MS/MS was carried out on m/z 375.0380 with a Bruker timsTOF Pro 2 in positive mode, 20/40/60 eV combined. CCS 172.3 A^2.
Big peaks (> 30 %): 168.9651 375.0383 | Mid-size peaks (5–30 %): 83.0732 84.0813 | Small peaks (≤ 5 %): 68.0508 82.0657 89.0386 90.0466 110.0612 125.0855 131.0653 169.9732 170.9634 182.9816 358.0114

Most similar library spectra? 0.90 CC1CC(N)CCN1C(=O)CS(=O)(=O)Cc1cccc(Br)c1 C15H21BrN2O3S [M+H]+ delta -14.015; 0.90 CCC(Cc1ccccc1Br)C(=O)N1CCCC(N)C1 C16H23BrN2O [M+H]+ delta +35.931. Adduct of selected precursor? [M+H]+. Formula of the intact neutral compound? C14H19BrN2O3S. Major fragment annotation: 358.0114 C14H17BrNO3S+, 168.9651 C7H6Br+, 89.0386 C7H5+, 84.0813 C5H10N+, 83.0732 C5H9N+. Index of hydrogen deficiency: 6. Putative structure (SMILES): NC1CCCN(C(=O)CS(=O)(=O)Cc2cccc(Br)c2)C1.
